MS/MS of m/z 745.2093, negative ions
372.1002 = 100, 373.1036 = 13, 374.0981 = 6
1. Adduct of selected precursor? [2M-H]-
2. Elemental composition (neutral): C20H20ClNO4
3. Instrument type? Bruker timsTOF Pro 2
4. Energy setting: 20/40/60 eV combined
5. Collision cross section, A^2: 269.0
